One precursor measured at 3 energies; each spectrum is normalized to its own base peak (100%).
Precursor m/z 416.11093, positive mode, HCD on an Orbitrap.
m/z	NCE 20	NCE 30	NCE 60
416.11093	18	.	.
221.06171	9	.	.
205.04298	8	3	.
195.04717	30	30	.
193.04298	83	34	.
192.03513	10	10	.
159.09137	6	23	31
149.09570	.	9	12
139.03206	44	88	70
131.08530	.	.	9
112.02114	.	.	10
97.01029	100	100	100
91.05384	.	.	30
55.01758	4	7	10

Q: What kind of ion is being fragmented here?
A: [M+H]+
Q: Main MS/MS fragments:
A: 195.04717 C10H11O2S+; 193.04298 C9H9N2OS+; 192.03513 C9H8N2OS+; 139.03206 C6H7N2S+; 112.02114 C5H6NS+; 97.01029 C5H5S+; 91.05384 C7H7+
Q: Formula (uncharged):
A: C20H21N3O3S2
Q: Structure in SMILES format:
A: O=S(=O)(c1ccc2c(c1)CCCC2)N1CC(c2nc(Cc3cccs3)no2)C1
